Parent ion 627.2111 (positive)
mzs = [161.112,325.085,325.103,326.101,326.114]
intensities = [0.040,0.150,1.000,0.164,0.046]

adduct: [2M+Na]+
formula: C13H19FN2O3S
rdbe: 5
instrument: Bruker timsTOF Pro 2
collision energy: 40 eV
